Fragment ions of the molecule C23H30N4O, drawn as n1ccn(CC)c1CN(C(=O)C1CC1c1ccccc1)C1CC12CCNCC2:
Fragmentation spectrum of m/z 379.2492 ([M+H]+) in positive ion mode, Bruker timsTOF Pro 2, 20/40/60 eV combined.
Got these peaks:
# large (>30%)
109.0765 [C6H9N2+] 379.2498 [C23H31N4O+]
# medium (5-30%)
81.0453 [C4H5N2+] 97.0765 [C5H9N2+] 115.0546 [C9H7+] 117.0704 [C9H9+] 127.0548 [C10H7+] 145.0650 [C10H9O+] 235.1921 [C13H23N4+]
# small (<5%)
91.0548 [C7H7+] 110.0970 [C7H12N+] 126.1028 [C6H12N3+] 138.1032 [C7H12N3+] 139.1234 [C8H15N2+] 270.1613 [C16H20N3O+] 283.1811 [C18H23N2O+]
CCS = 193.3
